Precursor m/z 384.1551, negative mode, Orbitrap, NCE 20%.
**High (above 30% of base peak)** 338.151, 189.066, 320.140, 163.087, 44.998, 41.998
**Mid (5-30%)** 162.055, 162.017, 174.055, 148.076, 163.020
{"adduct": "[M+HCOO]-", "formula": "C19H21N3O3", "smiles": "O=C(NCCNC(=O)c1ccccc1)NC1c2ccccc2CC1O"}
